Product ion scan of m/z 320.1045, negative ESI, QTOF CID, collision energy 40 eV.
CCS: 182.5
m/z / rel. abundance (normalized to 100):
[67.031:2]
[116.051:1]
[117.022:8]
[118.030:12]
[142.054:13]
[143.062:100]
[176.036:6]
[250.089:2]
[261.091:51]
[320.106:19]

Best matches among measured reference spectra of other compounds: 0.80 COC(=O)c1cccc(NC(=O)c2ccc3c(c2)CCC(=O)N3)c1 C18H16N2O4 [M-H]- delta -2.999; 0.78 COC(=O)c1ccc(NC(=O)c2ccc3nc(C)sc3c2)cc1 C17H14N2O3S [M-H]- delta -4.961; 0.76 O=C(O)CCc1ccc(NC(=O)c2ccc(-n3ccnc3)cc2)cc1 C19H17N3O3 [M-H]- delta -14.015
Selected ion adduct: [M-H]-
Which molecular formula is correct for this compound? C18H15N3O3
In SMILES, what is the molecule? COC(=O)c1ccc(NC(=O)c2ccc(-n3cccn3)cc2)cc1
